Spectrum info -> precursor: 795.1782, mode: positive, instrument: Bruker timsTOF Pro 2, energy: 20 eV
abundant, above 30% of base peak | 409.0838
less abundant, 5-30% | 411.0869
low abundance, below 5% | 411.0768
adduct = [2M+Na]+
formula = C19H18N2O5S
precursor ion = C38H36N4NaO10S2+
